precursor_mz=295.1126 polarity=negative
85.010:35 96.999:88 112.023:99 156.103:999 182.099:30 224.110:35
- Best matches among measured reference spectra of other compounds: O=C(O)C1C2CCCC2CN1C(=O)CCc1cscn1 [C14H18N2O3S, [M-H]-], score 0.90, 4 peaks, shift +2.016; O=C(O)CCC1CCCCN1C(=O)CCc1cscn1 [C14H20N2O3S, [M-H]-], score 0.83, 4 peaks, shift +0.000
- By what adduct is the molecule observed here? [M-H]-
- Computed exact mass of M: 296.1195
- What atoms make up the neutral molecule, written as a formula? C14H20N2O3S
- 2D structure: CC1CCC(NC(=O)CCc2cscn2)(C(=O)O)CC1
- Instrument: Bruker timsTOF Pro 2
- Energy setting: 40 eV
- Collision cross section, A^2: 172.0
